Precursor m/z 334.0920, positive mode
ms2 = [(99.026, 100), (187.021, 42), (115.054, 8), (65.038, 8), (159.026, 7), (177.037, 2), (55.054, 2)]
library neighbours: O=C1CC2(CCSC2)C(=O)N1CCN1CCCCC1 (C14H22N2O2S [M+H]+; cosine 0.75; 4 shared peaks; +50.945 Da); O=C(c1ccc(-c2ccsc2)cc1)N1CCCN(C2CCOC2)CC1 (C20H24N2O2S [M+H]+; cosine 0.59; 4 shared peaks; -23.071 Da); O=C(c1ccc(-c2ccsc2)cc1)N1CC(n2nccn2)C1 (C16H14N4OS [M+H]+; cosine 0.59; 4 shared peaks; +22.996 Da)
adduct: [M+H]+
candidate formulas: C10H16FN7OS2 (+1.6 ppm), C10H16N5O6P (+2.7 ppm), C17H19NO2S2 (-3.0 ppm), C14H21Cl2N3S (+4.2 ppm), C15H18F3NS2 (+4.3 ppm); 37 CHNOPSFCl formulas within 5 ppm
formula: C17H19NO2S2
smiles: c1cc(-c2ccsc2)ccc1C(=O)NCC1(OC)CCSC1
instrument: Orbitrap ID-X
collision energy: NCE 60%
